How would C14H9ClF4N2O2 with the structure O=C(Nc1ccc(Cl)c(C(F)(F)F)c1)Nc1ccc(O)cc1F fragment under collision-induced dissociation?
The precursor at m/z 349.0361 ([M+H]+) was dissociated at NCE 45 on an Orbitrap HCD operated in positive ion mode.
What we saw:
128.0504/1.000
196.0137/0.850
161.0445/0.727
126.0347/0.578
108.0442/0.292
